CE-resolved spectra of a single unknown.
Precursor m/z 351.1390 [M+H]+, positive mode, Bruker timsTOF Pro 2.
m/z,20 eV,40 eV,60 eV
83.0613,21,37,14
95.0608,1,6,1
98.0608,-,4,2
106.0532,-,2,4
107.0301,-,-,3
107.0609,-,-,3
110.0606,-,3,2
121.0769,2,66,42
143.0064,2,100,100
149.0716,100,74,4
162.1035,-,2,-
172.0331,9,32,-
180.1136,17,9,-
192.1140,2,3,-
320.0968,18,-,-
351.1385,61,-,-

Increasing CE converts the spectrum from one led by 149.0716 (C8H9N2O+) to one led by 143.0064 (C7H5ClF+).
Question: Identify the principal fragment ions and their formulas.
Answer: 320.0968 C16H16ClFN3O+, 180.1136 C9H14N3O+, 172.0331 C8H8ClFN+, 149.0716 C8H9N2O+, 143.0064 C7H5ClF+, 83.0613 C4H7N2+
Question: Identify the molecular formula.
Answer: C17H20ClFN4O
Question: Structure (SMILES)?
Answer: C1(CNCc2cc(Cl)ccc2F)CC(=O)N(C)C1c1nccn1C
